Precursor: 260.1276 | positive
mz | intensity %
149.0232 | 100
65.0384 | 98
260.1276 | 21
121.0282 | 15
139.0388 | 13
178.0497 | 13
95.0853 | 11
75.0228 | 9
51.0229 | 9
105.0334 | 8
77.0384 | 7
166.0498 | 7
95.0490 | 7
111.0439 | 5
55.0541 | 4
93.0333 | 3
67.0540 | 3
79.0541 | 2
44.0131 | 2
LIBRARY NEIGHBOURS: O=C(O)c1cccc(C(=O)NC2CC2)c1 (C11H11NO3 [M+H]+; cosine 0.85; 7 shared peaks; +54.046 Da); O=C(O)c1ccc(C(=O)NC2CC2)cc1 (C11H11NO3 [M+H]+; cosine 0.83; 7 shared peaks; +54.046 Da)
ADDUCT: [M+H]+
NEUTRAL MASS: 259.1208
FORMULA: C15H17NO3
SMILES: CC1(C)C2CN(C(=O)c3ccc(C(=O)O)cc3)CC21
INSTRUMENT: Orbitrap ID-X, MSn scans merged into one pseudo-MS2
COLLISION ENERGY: NCE 20/30/40/60 merged
